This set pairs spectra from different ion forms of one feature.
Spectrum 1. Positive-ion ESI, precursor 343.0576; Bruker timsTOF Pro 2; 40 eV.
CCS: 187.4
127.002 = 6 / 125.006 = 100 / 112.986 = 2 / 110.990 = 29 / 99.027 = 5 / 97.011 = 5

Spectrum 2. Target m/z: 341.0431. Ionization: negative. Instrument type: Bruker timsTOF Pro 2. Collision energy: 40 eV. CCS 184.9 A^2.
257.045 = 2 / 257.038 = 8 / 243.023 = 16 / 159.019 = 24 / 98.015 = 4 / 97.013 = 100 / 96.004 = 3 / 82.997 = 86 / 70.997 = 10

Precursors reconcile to 342.0503 from 343.0576 as [M+H]+; 342.0504 from 341.0431 as [M-H]-.
What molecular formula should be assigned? C17H14N2O2S2. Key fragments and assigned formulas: from the [M+H]+ precursor, 125.006 C6H5OS+; 110.990 C5H3OS+; 99.027 C5H7S+; 97.011 C5H5S+. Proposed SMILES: Cc1ccsc1C(=O)Nc1ccc(NC(=O)c2cccs2)cc1.
